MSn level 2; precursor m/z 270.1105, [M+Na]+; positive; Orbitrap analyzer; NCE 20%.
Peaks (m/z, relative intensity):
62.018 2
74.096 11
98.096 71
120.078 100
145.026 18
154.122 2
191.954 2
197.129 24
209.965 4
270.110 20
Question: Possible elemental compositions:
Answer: C7H17N7OS (-1.0 ppm), C14H17NO3 (+1.8 ppm), C12H19F2NS (+2.6 ppm), C11H18FNO4 (-2.9 ppm)
Question: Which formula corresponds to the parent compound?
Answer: C14H17NO3
Question: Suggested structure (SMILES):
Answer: C1CCC(C)(C(=O)O)N(C(=O)c2ccccc2)C1
